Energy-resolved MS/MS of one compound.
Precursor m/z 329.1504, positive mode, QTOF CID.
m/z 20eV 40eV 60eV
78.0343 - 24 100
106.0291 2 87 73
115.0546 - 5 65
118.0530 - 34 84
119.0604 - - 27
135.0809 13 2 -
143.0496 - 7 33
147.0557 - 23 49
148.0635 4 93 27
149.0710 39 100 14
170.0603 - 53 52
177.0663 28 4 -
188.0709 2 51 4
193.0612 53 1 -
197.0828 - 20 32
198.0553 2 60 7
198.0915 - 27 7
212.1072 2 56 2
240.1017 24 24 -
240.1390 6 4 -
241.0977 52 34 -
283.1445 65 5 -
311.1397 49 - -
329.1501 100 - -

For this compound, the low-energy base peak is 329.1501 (C18H21N2O4+) and the high-energy base peak is 78.0343 (C5H4N+).
{"adduct": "[M+H]+", "formula": "C18H20N2O4", "smiles": "CC(C)c1ccccc1OCCNC(=O)c1ccc(C(=O)O)nc1"}
